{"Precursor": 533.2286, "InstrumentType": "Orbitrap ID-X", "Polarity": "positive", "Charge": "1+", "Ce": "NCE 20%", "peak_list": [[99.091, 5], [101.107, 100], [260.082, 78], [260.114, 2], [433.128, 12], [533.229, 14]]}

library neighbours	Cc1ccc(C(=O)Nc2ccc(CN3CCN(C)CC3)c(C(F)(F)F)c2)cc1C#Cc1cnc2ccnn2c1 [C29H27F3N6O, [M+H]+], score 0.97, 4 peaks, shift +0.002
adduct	[M+H]+
formula	C29H27F3N6O
fragments	433.128 C24H16F3N4O+; 260.082 C16H10N3O+; 101.107 C5H13N2+; 99.091 C5H11N2+
name	Ponatinib
smiles	C(#Cc1cc(C(=O)Nc2ccc(CN3CCN(C)CC3)c(C(F)(F)F)c2)ccc1C)c1cnc2cccnn12
